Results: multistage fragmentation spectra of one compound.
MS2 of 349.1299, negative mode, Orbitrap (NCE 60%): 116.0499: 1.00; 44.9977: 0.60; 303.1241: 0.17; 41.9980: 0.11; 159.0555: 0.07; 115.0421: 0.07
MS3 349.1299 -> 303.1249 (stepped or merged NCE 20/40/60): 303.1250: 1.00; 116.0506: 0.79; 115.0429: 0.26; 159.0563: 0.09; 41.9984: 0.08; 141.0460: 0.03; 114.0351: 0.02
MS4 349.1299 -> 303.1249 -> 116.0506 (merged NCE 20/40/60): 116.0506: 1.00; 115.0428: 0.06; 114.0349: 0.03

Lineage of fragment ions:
C19H17N4O3- -(CH2O2)-> C18H15N4O- -(C10H9N3O)-> C8H6N-
- What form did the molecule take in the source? [M+HCOO]-
- Composition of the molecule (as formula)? C18H16N4O
- Putative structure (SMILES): Cn1cnc2cc(CNC(=O)c3ccc4cc[nH]c4c3)ccc21
- Best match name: N-[(1-METHYL-1H-1,3-BENZODIAZOL-5-YL)METHYL]-1H-INDOLE-6-CARBOXAMIDE
